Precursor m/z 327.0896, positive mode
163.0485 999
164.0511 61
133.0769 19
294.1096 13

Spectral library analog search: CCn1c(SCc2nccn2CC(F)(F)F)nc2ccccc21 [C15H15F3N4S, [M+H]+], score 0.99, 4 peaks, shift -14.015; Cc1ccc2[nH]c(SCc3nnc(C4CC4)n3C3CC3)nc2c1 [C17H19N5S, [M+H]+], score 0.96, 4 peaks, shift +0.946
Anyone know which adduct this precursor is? [M+H]+
Possible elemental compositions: C14H13F3N4S (+3.1 ppm), C7H18Cl2F2N6O2 (-4.0 ppm), C10H20Cl2N6S (-7.4 ppm), C14H19N2O3PS (-9.4 ppm); 81 CHNOPSFCl formulas within 10 ppm
Which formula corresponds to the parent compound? C14H13F3N4S
Major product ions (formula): 163.0485 C6H6F3N2+
Can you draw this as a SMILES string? n1(CC(F)(F)F)ccnc1CSc1nc2cc(C)ccc2[nH]1
Annotated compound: 5-methyl-2-({[1-(2,2,2-trifluoroethyl)-1H-imidazol-2-yl]methyl}sulfanyl)-1H-1,3-benzodiazole
Which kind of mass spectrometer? Bruker timsTOF Pro 2
CE: 40 eV
CCS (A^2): 168.6
